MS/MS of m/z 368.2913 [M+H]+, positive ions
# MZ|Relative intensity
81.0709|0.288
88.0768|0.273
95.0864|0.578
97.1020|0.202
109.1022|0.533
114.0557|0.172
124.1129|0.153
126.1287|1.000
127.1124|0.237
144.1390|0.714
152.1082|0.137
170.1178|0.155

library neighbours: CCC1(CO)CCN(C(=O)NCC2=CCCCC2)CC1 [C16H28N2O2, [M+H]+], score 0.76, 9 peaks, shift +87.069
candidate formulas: C20H37N3O3 (+1.4 ppm), C18H39F2N3S (+2.0 ppm), C18H34FN7 (-5.3 ppm), C15H35F2N7O (-8.4 ppm), C16H33N9O (+8.8 ppm); 14 CHNOPSFCl formulas within 10 ppm
formula: C20H37N3O3
smiles: CCCC1(CO)CCN(C(=O)NCC2(N3CCOCC3)CCCCC2)C1
instrument: Bruker timsTOF Pro 2
collision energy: 60 eV
ccs: 194.6
